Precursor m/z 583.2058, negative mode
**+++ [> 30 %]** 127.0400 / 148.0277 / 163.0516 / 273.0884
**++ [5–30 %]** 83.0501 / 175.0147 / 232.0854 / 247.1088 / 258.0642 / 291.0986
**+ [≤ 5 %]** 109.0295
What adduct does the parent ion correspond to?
[2M-H]-
What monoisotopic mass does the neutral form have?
292.1059
Candidate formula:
C14H16N2O5
Which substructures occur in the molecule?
carboxylic acid; amide; benzene ring
Canonical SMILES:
Cn1c(=O)oc2cc(NC(=O)CC(C)(C)C(=O)O)ccc21
Instrument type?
Bruker timsTOF Pro 2
Energy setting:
60 eV
CCS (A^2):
223.2
